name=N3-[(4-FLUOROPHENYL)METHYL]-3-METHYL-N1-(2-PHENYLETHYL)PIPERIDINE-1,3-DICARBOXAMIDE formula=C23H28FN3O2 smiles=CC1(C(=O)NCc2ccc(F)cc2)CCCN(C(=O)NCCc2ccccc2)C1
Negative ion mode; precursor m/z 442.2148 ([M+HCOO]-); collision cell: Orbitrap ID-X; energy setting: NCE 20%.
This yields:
249.140 100
396.209 28
44.998 20
